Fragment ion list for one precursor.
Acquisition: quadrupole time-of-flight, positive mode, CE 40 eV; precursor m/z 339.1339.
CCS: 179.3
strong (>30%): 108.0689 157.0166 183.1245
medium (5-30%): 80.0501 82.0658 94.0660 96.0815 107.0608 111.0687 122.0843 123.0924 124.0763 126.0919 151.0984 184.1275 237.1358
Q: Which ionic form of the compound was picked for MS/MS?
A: [M+H]+
Q: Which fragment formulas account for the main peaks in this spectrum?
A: 183.1245 C8H15N4O+; 157.0166 C6H6ClN2O+; 151.0984 C7H11N4+; 126.0919 C7H12NO+; 108.0689 C6H8N2+
Q: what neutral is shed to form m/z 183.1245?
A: C6H5ClN2O
Q: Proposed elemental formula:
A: C14H19ClN6O2
Q: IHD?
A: 8
Q: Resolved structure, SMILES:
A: COC1CN(C(=O)CCn2cc(Cl)cn2)CC1c1cn(C)nn1
